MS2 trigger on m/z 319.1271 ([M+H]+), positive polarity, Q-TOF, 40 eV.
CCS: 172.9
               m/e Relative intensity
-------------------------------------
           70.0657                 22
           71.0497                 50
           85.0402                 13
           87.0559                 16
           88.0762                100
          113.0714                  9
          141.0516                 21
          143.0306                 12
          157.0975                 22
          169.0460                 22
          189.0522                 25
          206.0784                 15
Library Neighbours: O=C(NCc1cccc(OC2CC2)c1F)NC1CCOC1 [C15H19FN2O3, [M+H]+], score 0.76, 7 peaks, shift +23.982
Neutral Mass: 318.1191
Candidate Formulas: C15H21F2O3P (+0.6 ppm), C14H17F3N2O3 (+2.2 ppm), C22H16F2 (-6.9 ppm), C9H15F5N6O (-9.2 ppm); 56 CHNOPSFCl formulas within 10 ppm
Formula: C14H17F3N2O3
Fragments: 206.0784 C9H11F3NO+, 189.0522 C9H8F3O+, 169.0460 C9H7F2O+, 157.0975 C7H13N2O2+, 88.0762 C4H10NO+, 87.0559 C3H7N2O+, 71.0497 C4H7O+, 70.0657 C4H8N+
Smiles: O=C(NCCOc1ccc(C(F)(F)F)cc1)NC1CCOC1
